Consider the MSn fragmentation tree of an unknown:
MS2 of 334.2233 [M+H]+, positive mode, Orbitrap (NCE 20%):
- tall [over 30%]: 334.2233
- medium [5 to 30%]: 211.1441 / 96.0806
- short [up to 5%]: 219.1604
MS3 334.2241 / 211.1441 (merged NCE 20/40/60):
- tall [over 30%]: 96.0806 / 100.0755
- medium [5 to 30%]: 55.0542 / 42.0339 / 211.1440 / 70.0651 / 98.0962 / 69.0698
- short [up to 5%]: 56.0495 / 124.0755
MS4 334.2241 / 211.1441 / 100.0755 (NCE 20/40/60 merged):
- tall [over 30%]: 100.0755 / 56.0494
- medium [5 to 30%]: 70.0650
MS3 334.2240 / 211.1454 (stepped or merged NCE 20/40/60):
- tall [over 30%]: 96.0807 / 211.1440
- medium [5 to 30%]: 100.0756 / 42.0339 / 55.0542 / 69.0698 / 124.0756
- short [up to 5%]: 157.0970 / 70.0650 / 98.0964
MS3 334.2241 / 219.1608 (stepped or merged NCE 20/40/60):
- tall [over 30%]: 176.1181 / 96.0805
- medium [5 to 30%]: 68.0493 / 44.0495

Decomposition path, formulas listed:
C17H28N5O2+, minus C6H9N3 gives C11H19N2O2+, minus C6H9NO gives C5H10NO+
C17H28N5O2+, minus C5H9NO2 gives C12H19N4+
Formula	C17H27N5O2
Smiles	Cc1cc(N(C)C2CCN(CC(=O)N3CCOCC3)CC2)ncn1
